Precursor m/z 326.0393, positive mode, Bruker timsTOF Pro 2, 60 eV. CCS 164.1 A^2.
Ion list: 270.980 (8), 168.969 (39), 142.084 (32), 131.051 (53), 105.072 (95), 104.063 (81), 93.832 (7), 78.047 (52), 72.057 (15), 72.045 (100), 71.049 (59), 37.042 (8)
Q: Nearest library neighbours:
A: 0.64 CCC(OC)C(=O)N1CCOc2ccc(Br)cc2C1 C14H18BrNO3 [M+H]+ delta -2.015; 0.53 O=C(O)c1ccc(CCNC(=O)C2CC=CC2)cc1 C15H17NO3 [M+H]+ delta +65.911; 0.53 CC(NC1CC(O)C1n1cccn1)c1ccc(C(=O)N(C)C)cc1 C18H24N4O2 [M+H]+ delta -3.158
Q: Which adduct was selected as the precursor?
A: [M+H]+
Q: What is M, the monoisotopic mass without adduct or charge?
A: 325.0314
Q: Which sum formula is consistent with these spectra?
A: C14H16BrNO3
Q: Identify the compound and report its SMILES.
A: O=C(C1CCCO1)N1CCOc2cc(Br)ccc2C1
